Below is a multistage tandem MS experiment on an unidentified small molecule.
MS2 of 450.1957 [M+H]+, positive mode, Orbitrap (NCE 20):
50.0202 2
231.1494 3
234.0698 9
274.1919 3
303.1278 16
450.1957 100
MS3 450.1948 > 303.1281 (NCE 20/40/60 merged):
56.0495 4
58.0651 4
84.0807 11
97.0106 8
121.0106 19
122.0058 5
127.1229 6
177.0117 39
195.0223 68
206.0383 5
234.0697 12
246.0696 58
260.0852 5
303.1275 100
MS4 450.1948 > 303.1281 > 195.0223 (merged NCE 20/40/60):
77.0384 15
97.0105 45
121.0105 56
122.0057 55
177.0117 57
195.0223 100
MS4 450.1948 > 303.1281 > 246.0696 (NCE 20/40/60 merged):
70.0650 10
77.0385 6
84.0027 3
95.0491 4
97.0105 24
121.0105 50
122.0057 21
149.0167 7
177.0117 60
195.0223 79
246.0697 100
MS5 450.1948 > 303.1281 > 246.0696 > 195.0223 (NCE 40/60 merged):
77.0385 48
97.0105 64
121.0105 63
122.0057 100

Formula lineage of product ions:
C24H28N5O2S+ -(C9H9NO)-> C15H19N4OS+ -(C3H7N)-> C12H12N3OS+
FORMULA	C24H27N5O2S
SMILES	O=C(c1cc(-c2cccs2)[nH]n1)N1CCCN(C2CCN(Cc3ccccc3)C2=O)CC1
NAME	1-BENZYL-3-{4-[3-(THIOPHEN-2-YL)-1H-PYRAZOLE-5-CARBONYL]-1,4-DIAZEPAN-1-YL}PYRROLIDIN-2-ONE
